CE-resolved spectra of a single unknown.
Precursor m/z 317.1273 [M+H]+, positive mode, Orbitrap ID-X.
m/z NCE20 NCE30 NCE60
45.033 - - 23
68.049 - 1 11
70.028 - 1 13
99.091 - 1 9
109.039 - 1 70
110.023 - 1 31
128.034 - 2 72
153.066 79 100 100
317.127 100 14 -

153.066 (C7H9N2O2+) becomes the base peak at high energy, while 317.127 (C12H21N4O4S+) holds that role at low energy.
fragments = 153.066 C7H9N2O2+; 110.023 C5H4NO2+; 109.039 C5H5N2O+; 70.028 C3H4NO+; 68.049 C4H6N+
formula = C12H20N4O4S
smiles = Cc1cc(C(=O)NCCN2CCN(S(C)(=O)=O)CC2)no1
